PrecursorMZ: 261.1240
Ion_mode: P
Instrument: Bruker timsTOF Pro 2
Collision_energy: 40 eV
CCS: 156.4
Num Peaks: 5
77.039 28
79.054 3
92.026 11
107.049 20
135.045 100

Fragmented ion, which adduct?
[M+H]+
Monoisotopic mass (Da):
260.1161
Any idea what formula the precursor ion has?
C14H17N2O3+
Interpreted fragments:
135.045 C8H7O2+, 107.049 C7H7O+, 92.026 C6H4O+, 77.039 C6H5+
What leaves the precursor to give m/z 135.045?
C6H10N2O
Suggest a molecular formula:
C14H16N2O3
What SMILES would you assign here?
COc1ccc(C(=O)N(C)Cc2cc(C)on2)cc1
